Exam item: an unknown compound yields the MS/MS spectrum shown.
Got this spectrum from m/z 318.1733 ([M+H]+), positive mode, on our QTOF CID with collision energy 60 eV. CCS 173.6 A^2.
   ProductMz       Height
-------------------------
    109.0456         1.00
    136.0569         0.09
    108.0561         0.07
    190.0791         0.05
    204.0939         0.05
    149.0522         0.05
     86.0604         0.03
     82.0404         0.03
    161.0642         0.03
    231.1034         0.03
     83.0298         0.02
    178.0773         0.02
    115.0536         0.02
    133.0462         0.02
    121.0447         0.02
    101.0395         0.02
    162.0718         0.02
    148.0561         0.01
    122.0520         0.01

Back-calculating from [M+H]+, 318.1733 - 1.0073 yields a neutral mass of 317.1660 Da.
Got 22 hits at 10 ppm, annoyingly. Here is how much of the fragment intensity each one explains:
C13H21F2N5O2 -1.0 ppm, 77%
C16H20FN5O +2.6 ppm, 83%
C13H24FN5OS -8.0 ppm, 77%
Fragment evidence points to C16H20FN5O; deviation +2.6 ppm, 9 rings plus double bonds.
So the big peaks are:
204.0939 C11H11FN3+, loss of C5H10N2O
190.0791 C10H9FN3+, loss of C6H12N2O
109.0456 C7H6F+, loss of C9H15N5O; fluorobenzyl
108.0561 C5H6N3+, loss of C11H15FN2O
86.0604 C4H8NO+, loss of C12H13FN4
Substructure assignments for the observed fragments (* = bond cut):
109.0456 *Cc1ccccc1F
86.0604 *C(=O)N(C)CC
With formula C16H20FN5O, the structure that explains the spectrum is CN(CC)C(=O)N1CCn2c(Cc3ccccc3F)nnc2C1.
